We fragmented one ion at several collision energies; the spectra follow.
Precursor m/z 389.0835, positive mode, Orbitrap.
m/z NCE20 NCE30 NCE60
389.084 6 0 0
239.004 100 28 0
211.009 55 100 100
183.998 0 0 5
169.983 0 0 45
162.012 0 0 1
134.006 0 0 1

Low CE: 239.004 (C10H8ClN2OS+) most intense. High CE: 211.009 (C9H8ClN2S+) most intense.
1. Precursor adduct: [M+H]+
2. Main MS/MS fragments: 239.004 C10H8ClN2OS+; 211.009 C9H8ClN2S+; 169.983 C7H5ClNS+
3. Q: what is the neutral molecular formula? C18H17ClN4O2S
4. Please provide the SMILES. CC(=O)Nc1ccc(NC(=O)CN(C)c2nc3c(Cl)cccc3s2)cc1
